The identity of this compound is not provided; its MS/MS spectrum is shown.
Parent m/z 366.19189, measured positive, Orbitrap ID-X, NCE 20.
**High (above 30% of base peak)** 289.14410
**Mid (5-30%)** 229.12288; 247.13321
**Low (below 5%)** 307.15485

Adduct [M+NH4]+ -> M = 366.19189 - 18.0338 = 348.1581 Da
31 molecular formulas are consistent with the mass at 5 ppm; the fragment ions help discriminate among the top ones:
C12H24N6O4S +0.3 ppm, 100%
C20H20N4O2 -1.6 ppm, 100%
C19H24O6 +2.2 ppm, 100%
C9H22F2N6O6 +3.4 ppm, 100%
Result: C19H24O6 (+2.2 ppm, RDBE 8). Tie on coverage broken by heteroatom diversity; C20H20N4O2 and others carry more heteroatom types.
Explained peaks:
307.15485 C17H23O5+, loss of C2H5NO
289.14410 C17H21O4+, loss of C2H7NO2
247.13321 C15H19O3+, loss of C4H9NO3
229.12288 C15H17O2+, loss of C4H11NO4
Correct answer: CC(=O)OC1CCC(C)C2(C)C(OC(C)=O)c3c(C)coc3C(=O)C12 with formula C19H24O6
Compound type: Sesquiterpenoids
